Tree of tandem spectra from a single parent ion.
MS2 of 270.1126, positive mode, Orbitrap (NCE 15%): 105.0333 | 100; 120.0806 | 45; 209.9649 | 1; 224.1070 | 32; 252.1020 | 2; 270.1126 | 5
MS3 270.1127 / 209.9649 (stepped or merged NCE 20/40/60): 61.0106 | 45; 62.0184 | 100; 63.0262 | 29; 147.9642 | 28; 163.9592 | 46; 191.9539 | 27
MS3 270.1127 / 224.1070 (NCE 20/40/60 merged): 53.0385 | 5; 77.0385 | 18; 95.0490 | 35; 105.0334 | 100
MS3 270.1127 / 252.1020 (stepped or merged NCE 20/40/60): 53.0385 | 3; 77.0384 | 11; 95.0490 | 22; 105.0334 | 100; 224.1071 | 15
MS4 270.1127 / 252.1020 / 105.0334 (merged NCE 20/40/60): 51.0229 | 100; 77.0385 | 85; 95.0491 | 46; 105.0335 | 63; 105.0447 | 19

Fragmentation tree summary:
C16H16NO3+, minus CH2O2 gives C15H14NO+
C16H16NO3+, minus H2O gives C16H14NO2+, minus C9H9NO gives C7H5O+
ADDUCT	[M+H]+
FORMULA	C16H15NO3
CLASS	Organic acids and derivatives / Carboxylic acids and derivatives
NP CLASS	Amino acids and Peptides / Small peptides / Dipeptides
NAME	N-Benzoyl-l-phenylalanine
SMILES	O=C(NC(Cc1ccccc1)C(=O)O)c1ccccc1
REPORTED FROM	Penicillium brevicompactum
